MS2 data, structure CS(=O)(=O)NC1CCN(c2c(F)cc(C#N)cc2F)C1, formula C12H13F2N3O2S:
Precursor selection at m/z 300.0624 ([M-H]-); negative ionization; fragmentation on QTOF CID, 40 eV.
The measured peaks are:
174.047 (100), 78.987 (75), 63.964 (31), 134.028 (31), 202.078 (23), 93.998 (21), 138.016 (17), 120.026 (13)
Ion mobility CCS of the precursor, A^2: 167.2
